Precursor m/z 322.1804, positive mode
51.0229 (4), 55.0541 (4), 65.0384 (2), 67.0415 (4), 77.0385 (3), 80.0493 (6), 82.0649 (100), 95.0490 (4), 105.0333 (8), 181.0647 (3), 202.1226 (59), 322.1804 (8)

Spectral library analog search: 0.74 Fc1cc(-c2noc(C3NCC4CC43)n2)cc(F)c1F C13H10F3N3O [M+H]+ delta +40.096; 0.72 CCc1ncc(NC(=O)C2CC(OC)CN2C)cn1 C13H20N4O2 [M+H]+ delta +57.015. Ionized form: [M+H]+. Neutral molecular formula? C21H23NO2. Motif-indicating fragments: 105.0333 = benzoyl; 77.0385 = phenyl. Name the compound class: Organic oxygen compounds / Organooxygen compounds. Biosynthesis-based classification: Alkaloids; Lysine alkaloids; Piperidine alkaloids. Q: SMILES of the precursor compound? O=C(CC1CCCC(CC(=O)c2ccccc2)N1)c1ccccc1. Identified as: 2-(6-phenacylpiperidin-2-yl)-1-phenylethanone. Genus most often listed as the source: Lobelia. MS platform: Orbitrap ID-X, MSn scans merged into one pseudo-MS2. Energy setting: NCE 20/30/40/60 merged.
